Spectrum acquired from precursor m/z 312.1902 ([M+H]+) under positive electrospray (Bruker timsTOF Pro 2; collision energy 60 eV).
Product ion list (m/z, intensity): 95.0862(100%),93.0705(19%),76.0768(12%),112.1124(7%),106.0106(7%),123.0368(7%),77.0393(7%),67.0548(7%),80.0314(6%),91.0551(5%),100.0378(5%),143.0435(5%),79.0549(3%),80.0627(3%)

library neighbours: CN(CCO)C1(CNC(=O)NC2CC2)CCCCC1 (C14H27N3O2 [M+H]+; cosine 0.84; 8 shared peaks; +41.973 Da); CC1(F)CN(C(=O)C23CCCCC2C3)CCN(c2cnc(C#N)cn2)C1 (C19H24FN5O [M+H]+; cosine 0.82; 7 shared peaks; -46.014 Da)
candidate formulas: C14H28F2NO2P (+1.1 ppm), C13H24F3N3O2 (+2.8 ppm), C15H31ClFNS (-6.6 ppm); 16 CHNOPSFCl formulas within 10 ppm
formula: C13H24F3N3O2
smiles: CN(CCO)C1(CNC(=O)NCC(F)(F)F)CCCCC1
